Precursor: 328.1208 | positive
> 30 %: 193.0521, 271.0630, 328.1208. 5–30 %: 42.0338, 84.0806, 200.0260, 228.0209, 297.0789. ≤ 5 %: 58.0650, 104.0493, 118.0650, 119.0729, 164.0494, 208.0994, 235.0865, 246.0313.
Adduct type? [M+H]+
Elemental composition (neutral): C18H18ClN3O
Formula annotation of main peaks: 297.0789 C17H14ClN2O+, 271.0630 C15H12ClN2O+, 228.0209 C13H7ClNO+, 200.0260 C12H7ClN+, 193.0521 C10H10ClN2+, 84.0806 C5H10N+, 58.0650 C3H8N+, 42.0338 C2H4N+
Which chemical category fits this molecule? Organoheterocyclic compounds > Benzoxazepines > Dibenzoxazepines
Structural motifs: tertiary amine, benzene ring, piperazine, aryl chloride
Structure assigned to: loxapine
Suggested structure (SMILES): CN1CCN(C2=Nc3ccccc3Oc3ccc(Cl)cc32)CC1
Instrument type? Orbitrap ID-X
Energy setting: NCE 20/30/45/60 merged
